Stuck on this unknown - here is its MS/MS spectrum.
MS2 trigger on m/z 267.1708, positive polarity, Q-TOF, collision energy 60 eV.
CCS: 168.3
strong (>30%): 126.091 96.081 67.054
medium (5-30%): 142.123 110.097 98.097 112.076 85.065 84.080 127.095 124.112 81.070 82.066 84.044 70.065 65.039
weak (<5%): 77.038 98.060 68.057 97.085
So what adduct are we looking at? [M+H]+
Looking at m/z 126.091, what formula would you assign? C7H12NO+
From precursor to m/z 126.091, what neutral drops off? C7H11NO2
Candidate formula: C14H22N2O3
Annotated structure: CC(=O)N1CC(C(=O)N2CCCOC3CCCC32)C1
Name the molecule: 1-{3-[(5aR,8aR)-octahydro-2H-cyclopenta[b][1,4]oxazepine-5-carbonyl]azetidin-1-yl}ethan-1-one
